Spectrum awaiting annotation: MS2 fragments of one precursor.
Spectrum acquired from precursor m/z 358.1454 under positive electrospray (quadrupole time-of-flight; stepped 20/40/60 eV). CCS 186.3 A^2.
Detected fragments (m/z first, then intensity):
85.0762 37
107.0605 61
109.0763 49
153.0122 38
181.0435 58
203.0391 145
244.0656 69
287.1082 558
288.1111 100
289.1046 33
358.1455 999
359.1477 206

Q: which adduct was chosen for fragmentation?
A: [M+H]+
Q: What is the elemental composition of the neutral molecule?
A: C16H19N7OS
Q: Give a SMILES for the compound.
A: CCNC(=O)N1CCN(c2ccc3nnc(-c4ccsc4)n3n2)CC1
